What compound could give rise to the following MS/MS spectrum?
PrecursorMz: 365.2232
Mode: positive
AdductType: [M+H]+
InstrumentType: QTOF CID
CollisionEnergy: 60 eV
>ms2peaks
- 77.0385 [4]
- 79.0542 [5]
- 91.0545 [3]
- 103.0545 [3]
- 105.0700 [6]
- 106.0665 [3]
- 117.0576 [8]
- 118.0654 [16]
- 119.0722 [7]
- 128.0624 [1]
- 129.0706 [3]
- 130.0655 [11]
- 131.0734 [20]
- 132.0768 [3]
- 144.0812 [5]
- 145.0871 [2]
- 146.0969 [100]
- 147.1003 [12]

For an [M+H]+ ion, the uncharged species has mass 365.2232 - 1.0073 = 364.2159 Da.
Of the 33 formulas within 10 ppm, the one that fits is C23H28N2O2 (+2.3 ppm, RDBE 11).
Sub-formulas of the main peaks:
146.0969 C10H12N+, loss of C13H17NO2
131.0734 C9H9N+, loss of C14H20NO2
130.0655 C9H8N+, loss of C14H21NO2
118.0654 C8H8N+, loss of C15H21NO2
117.0576 C8H7N+, loss of C15H22NO2
Which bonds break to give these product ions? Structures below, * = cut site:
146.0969 *C(C)N1CCc2ccccc21
131.0734 *C(*)N1CCc2ccccc21
130.0655 *C(*)N1CCc2ccccc21
118.0654 *N1CCc2ccccc21
Conclusion: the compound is CC(C(=O)NCC1(c2ccccc2)CCOCC1)N1CCc2ccccc21, formula C23H28N2O2.
